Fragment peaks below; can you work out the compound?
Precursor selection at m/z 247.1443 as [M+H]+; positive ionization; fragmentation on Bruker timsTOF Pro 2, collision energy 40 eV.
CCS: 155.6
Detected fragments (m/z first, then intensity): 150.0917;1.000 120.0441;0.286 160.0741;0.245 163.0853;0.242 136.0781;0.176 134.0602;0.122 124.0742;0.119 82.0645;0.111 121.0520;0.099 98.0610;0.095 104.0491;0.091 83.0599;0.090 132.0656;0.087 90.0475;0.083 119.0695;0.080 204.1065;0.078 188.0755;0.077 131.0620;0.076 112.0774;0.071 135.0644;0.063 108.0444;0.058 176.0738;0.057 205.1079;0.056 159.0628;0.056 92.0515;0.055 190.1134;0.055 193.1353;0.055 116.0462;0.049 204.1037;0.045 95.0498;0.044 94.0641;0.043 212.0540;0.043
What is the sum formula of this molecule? C14H18N2O2. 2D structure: CCc1c(C(C)NCC(N)=O)oc2ccccc12. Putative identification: 2-{[1-(3-ethyl-1-benzofuran-2-yl)ethyl]amino}acetamide.
